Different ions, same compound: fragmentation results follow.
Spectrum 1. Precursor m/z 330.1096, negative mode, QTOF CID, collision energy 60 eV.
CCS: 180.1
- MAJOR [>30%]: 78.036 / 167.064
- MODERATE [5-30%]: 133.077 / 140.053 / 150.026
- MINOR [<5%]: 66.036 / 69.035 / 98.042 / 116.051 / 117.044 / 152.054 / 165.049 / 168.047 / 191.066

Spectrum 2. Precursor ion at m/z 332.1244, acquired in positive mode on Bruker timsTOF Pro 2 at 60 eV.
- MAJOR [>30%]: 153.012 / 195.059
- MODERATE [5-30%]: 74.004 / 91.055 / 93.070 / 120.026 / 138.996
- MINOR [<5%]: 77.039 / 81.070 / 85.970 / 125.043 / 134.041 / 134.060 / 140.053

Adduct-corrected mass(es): 331.1169 from 330.1096 as [M-H]-, 331.1171 from 332.1244 as [M+H]+.
- Write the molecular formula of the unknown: C14H19F2N3O2S
- Main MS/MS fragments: from the [M+H]+ precursor, 195.059 C9H11N2OS+, 153.012 C6H5N2OS+, 140.053 C7H10NS+, 138.996 C5H3N2OS+, 120.026 C4H4F2NO+
- Output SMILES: CC1CCc2nc(NC(=O)N3CCOCC(F)(F)C3)sc2C1
